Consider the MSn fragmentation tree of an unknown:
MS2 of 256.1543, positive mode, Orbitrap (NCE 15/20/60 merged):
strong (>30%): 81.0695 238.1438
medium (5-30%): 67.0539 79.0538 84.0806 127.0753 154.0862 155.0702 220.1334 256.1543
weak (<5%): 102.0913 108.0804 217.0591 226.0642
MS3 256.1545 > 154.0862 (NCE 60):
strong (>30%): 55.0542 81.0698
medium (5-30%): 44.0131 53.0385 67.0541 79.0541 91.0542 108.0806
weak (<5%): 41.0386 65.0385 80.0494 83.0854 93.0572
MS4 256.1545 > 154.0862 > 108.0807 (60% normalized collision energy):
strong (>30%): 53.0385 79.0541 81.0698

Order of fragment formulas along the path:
C13H22NO4+ -(C5H10O2)-> C8H12NO2+ -(CH2O2)-> C7H10N+
In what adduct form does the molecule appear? [M+H]+. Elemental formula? C13H21NO4. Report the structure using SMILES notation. O=C(O)C1CCCC(C(=O)NCC2(CO)CC2)C1. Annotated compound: 3-({[1-(hydroxymethyl)cyclopropyl]methyl}carbamoyl)cyclohexane-1-carboxylic acid.
